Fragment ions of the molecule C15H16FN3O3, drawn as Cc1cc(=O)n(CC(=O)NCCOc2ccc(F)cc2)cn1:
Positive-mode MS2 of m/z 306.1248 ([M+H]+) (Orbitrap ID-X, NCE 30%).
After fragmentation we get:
big peaks (30-100%): 111.055 [C5H7N2O+],151.050 [C7H7N2O2+],306.125 [C15H17FN3O3+]
mid-size peaks (5-30%): 44.049 [C2H6N+],84.044 [C4H6NO+],123.055 [C6H7N2O+],141.066
small peaks (0-5%): 55.018 [C3H3O+],150.042 [C7H6N2O2+],196.077 [C10H11FNO2+]
